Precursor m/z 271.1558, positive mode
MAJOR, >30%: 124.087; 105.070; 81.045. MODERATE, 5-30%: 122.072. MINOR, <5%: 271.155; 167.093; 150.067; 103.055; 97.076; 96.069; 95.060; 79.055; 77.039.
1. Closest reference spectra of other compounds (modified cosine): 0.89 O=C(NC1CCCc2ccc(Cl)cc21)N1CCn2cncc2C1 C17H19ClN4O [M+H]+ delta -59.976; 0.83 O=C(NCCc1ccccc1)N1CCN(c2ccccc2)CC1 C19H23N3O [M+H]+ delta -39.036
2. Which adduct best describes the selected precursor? [M+H]+
3. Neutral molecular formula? C15H18N4O
4. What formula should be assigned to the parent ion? C15H19N4O+
5. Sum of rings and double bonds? 9
6. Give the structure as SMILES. CC(NC(=O)N1CCn2cncc2C1)c1ccccc1
7. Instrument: Bruker timsTOF Pro 2
8. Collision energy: 40 eV
9. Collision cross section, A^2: 166.0
